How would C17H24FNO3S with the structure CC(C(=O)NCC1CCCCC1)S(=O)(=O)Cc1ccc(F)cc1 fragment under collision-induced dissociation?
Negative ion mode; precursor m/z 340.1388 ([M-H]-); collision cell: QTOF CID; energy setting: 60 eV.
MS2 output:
BEGIN PEAKS
63.962	1.00
73.983	0.18
95.032	0.03
160.077	0.03
166.125	0.03
183.014	0.03
END PEAKS
Ion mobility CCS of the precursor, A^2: 180.2
